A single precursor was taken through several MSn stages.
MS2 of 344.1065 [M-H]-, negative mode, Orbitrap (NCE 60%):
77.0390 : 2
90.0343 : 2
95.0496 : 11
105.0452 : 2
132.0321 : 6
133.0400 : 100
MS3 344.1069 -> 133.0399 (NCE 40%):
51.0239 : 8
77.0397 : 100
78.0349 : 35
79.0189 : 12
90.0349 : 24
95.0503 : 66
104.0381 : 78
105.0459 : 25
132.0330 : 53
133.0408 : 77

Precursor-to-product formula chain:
C17H18N3O3S- -(C10H13NO2S)-> C7H5N2O-
Elemental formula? C17H19N3O3S. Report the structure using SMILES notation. c1(-c2ccco2)cnn(CCNS(=O)(=O)c2ccc(C)c(C)c2)c1.
